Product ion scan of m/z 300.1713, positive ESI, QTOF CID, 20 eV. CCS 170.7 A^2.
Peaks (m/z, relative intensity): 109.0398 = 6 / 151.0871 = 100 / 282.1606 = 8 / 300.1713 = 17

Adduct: [M+H]+
Neutral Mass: 299.1634
Candidate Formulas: C11H27Cl2N5 (-1.1 ppm), C14H22FN3O3 (-1.7 ppm), C17H21N3O2 (+2.2 ppm), C12H22ClN7 (+5.0 ppm), C10H26FN5S2 (+8.9 ppm); 22 CHNOPSFCl formulas within 10 ppm
Formula: C17H21N3O2
Precursor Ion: C17H22N3O2+
Neutral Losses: H2O (water) to 282.1606
Smiles: Cc1cc(C(=O)N2CCCc3cccc(O)c32)nn1C(C)C
Name: 1-[5-methyl-1-(propan-2-yl)-1H-pyrazole-3-carbonyl]-1,2,3,4-tetrahydroquinolin-8-ol
